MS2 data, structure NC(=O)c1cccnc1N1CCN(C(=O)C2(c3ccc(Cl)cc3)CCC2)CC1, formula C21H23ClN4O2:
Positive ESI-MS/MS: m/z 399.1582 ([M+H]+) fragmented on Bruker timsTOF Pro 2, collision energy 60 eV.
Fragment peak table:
strong (>30%): 137.0162 130.0788 125.0162 129.0707
medium (5-30%): 165.0477 102.0470 115.0552 128.0623 101.0396
weak (<5%): 147.0564 135.0564
CCS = 192.2
